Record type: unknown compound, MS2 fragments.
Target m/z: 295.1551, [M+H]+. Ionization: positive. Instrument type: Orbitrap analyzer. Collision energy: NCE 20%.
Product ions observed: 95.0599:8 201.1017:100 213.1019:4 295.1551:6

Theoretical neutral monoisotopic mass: 294.1481. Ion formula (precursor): C17H19N4O+. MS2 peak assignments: 213.1019 C13H13N2O+, 201.1017 C12H13N2O+, 95.0599 C5H7N2+. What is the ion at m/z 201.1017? C12H13N2O+. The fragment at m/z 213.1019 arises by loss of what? C4H6N2. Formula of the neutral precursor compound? C17H18N4O. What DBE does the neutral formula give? 11. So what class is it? Indoles and derivatives / N-alkylindoles. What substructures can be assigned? lactam, benzene ring, indole, imidazole. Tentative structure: C(c1nc[nH]c1C)N1CCc2c(c3ccccc3n2C)C1=O. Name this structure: alosetron.
